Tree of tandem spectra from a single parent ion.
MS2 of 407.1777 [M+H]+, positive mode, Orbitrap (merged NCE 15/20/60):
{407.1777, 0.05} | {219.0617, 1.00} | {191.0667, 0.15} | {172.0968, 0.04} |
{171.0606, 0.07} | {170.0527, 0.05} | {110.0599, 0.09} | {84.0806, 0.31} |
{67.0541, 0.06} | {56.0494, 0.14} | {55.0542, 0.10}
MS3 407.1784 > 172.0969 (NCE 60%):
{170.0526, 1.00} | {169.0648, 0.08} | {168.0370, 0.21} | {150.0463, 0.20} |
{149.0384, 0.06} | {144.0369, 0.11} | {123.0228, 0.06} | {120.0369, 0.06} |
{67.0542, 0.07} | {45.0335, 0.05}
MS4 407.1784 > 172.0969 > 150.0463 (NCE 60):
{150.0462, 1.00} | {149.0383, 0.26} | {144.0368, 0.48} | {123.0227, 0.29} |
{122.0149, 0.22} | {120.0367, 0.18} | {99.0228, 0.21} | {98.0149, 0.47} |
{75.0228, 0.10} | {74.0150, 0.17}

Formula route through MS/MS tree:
C21H25F2N2O4+ -(C13H11F2NO)-> C8H14NO3+
Formula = C21H24F2N2O4
Smiles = O=C(NCc1ccc(Oc2ccccc2F)c(F)c1)N1CCC(OCCO)CC1
